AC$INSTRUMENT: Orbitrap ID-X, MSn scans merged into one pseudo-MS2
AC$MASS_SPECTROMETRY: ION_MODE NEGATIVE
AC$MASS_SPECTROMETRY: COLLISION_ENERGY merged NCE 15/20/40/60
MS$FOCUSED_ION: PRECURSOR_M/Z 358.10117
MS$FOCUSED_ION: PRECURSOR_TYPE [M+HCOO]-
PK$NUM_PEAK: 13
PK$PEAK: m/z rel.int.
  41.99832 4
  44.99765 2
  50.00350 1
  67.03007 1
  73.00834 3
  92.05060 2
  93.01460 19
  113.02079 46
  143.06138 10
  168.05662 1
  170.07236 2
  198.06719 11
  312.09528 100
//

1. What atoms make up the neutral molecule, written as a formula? C17H13F2N3O
2. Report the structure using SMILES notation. O=C(NCc1ccc(-n2ccnc2)cc1)c1ccc(F)c(F)c1
3. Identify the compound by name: 3,4-DIFLUORO-N-{[4-(1H-IMIDAZOL-1-YL)PHENYL]METHYL}BENZAMIDE
